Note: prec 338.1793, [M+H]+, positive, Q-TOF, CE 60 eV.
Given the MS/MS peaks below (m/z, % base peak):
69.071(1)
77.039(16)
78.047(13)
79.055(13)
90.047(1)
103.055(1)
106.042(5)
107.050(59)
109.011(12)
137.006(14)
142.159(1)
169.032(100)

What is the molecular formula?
C18H27NO3S
Write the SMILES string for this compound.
CC(C)CCC1CCCN1C(=O)Cc1ccccc1S(C)(=O)=O
